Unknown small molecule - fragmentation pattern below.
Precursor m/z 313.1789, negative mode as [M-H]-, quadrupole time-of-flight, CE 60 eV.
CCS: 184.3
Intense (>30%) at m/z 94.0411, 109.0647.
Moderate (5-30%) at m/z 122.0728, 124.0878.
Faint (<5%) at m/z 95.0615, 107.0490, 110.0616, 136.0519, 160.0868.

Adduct [M-H]- -> M = 313.1789 + 1.0073 = 314.1862 Da
23 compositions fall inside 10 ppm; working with C16H22N6O (+2.1 ppm; RDBE 9).
Product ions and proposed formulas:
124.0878 C6H10N3-, loss of C10H11N3O
122.0728 C6H8N3-, loss of C10H13N3O
94.0411 C4H4N3-, loss of C12H17N3O
Substructure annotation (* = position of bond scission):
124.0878 *Nc1cc(CC)nn1C
122.0728 *Nc1cc(CC)nn1C
Solution: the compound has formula C16H22N6O and SMILES CCc1cc(NC(=O)C2CCN(c3cnccn3)CC2)n(C)n1.
